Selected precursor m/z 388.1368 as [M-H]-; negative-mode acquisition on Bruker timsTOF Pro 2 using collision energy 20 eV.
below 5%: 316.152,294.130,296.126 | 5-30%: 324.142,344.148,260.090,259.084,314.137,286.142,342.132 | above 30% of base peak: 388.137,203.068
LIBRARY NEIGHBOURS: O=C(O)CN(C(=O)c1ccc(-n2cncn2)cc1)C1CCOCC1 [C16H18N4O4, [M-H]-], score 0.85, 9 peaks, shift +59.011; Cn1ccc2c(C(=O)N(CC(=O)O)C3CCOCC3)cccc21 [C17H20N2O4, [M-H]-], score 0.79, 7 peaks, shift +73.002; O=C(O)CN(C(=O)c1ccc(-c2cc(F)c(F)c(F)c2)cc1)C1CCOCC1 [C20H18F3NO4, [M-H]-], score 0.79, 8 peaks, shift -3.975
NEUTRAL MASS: 389.1439
FORMULA: C21H21F2NO4
PRECURSOR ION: C21H20F2NO4-
FRAGMENTS: 344.148 C20H20F2NO2-, 260.090 C15H12F2NO-, 203.068 C13H9F2-
NAME: 2-(1-{2,4'-difluoro-2'-methyl-[1,1'-biphenyl]-4-yl}-N-(oxan-4-yl)formamido)acetic acid
SMILES: Cc1cc(F)ccc1-c1ccc(C(=O)N(CC(=O)O)C2CCOCC2)cc1F
